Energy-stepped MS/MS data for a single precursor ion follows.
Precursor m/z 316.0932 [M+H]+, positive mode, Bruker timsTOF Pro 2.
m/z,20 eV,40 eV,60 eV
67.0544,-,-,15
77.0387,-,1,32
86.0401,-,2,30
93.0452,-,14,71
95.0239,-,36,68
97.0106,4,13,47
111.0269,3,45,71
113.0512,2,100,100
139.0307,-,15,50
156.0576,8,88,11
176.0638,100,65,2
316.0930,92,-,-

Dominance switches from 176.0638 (C6H8F2N3O+) to 113.0512 (C5H6FN2+) across the collision energy range.
Q: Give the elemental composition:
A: C13H15F2N3O2S
Q: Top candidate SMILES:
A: O=C(NC(CCO)c1cccs1)c1ccnn1CC(F)F
